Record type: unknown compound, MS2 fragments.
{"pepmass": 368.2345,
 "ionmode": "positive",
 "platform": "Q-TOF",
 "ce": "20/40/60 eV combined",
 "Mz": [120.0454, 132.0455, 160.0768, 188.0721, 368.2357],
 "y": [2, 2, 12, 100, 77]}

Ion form [M+H]+; neutral M computed as 368.2345 - 1.0073 = 367.2272.
A 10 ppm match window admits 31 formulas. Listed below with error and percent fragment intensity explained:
C19H30FN3O3 +0.3 ppm, 13%
C20H34NO3P -1.1 ppm, 13%
C14H31ClFN7O +2.6 ppm, 87%
C22H29N3O2 +3.4 ppm, 100%
Fragment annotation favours C22H29N3O2, with a +3.4 ppm error and RDBE of 10.
Major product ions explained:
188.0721 C11H10NO2+, loss of C11H20N2
160.0768 C10H10NO+, loss of C12H20N2O
Best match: c1cc(N2CCCC2=O)ccc1C(=O)N1CCC2C(CCCN2C2CC2)C1 [C22H29N3O2]
